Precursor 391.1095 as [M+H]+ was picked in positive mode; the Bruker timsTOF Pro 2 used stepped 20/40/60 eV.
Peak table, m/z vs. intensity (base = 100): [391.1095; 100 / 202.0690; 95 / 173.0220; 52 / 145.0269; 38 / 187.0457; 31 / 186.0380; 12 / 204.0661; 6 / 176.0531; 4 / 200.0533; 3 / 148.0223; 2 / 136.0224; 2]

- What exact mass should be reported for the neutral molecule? 390.1014
- Looking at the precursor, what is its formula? C20H18F3N2OS+
- Assign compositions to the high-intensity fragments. 202.0690 C12H12NS+; 176.0531 C10H10NS+; 173.0220 C8H4F3O+; 145.0269 C7H4F3+
- Suggest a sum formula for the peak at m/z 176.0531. C10H10NS+
- Product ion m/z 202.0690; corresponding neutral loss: C8H6F3NO
- Write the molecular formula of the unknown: C20H17F3N2OS
- Compute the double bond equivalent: 12
- Anyone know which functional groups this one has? amide; benzene ring; piperidine; thiazole; trifluoromethyl
- Give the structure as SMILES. O=C(c1cccc(C(F)(F)F)c1)N1CCCC(c2nc3ccccc3s2)C1
